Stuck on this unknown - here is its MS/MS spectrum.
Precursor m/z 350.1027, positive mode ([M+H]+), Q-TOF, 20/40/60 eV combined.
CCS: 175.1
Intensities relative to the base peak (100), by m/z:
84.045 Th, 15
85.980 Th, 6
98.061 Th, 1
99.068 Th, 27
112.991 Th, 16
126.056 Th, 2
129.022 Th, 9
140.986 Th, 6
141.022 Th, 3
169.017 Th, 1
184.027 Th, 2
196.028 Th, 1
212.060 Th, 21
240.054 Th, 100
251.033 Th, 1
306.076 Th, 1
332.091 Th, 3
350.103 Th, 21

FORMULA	C15H16ClN5O3
SMILES	C1CN(C(=O)c2ncncc2Cl)C(c2nc(C3CC3)no2)C(C)O1
